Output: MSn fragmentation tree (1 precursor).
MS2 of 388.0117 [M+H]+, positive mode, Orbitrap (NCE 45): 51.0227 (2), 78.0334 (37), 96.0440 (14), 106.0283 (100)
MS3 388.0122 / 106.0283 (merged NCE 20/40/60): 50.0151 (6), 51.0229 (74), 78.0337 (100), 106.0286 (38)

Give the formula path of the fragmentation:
C17H15BrN3OS+, minus C11H11BrN2S gives C6H4NO+
What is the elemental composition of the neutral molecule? C17H14BrN3OS
Can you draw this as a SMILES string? Cc1nn(C(=O)c2cccnc2)c(C)c1Sc1ccc(Br)cc1
